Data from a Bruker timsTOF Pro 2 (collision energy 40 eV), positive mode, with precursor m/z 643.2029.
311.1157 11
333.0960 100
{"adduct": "[2M+Na]+", "formula": "C16H14N4O3"}
